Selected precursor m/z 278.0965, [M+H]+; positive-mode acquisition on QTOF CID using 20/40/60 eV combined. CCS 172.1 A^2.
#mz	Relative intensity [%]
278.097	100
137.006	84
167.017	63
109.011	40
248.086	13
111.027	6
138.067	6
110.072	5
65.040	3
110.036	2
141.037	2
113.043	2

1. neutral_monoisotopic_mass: 277.0885
2. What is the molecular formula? C13H15N3O2S
3. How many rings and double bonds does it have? 8
4. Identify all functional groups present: amide; thiophene; pyrazole
5. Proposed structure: C1COCc2cc(C(=O)Nc3cnn(CC)c3)sc21
